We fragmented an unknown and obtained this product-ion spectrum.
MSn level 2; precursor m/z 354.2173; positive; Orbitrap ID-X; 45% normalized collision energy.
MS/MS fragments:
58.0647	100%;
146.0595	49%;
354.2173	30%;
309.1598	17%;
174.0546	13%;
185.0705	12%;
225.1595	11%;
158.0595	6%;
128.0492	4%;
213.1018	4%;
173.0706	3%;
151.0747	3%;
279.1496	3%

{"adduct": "[M+H]+", "formula": "C21H27N3O2", "smiles": "CN(C)CC1CN(C(=O)c2ccc3ccccc3n2)CC12CCOCC2"}
